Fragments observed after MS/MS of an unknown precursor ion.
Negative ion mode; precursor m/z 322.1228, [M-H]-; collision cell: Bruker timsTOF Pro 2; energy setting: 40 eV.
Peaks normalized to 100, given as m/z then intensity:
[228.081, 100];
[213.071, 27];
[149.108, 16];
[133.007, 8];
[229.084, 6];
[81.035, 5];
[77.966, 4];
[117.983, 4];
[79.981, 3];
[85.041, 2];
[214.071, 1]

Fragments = 228.081 C9H14N3O2S-, 213.071 C9H13N2O2S-, 149.108 C9H13N2-, 81.035 C5H5O-, 77.966 NO2S-
Formula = C15H21N3O3S
Groups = sulfonamide; furan; pyrazole
Smiles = C1(c2nn(C)cc2S(=O)(=O)NCCc2ccco2)CCCC1
Name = 3-cyclopentyl-N-[2-(furan-2-yl)ethyl]-1-methyl-1H-pyrazole-4-sulfonamide
